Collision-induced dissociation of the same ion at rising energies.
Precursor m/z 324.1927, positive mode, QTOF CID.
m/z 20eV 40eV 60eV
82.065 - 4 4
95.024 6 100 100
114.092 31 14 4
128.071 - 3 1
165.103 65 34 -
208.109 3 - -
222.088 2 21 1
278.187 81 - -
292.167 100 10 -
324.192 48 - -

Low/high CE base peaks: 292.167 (C15H22N3O3+) / 95.024 (C4H3N2O+).
Which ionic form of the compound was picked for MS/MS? [M+H]+
Which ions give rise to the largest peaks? 292.167 C15H22N3O3+, 278.187 C15H24N3O2+, 222.088 C10H12N3O3+, 165.103 C9H13N2O+, 114.092 C6H12NO+, 95.024 C4H3N2O+
Identify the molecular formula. C16H25N3O4
Assigned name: 2-(methoxymethyl)-1-[1-(pentan-3-yl)-1H-pyrazole-3-carbonyl]pyrrolidine-2-carboxylic acid
What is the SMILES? CCC(CC)n1ccc(C(=O)N2CCCC2(COC)C(=O)O)n1
